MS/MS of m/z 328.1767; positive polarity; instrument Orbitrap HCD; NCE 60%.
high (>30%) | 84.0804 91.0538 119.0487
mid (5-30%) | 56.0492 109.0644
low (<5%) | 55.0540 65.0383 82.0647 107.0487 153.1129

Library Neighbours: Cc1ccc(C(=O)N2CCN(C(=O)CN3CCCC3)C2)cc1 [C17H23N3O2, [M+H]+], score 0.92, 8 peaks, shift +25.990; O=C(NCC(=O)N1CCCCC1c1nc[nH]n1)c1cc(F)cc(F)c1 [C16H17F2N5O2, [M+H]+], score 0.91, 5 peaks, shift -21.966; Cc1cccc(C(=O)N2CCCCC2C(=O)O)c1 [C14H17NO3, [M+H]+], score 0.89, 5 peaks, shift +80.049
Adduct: [M+H]+
Formula: C17H21N5O2
Fragments: 119.0487 C8H7O+, 91.0538 C7H7+, 84.0804 C5H10N+
Smiles: Cc1ccccc1C(=O)NCC(=O)N1CCCC(n2cncn2)C1
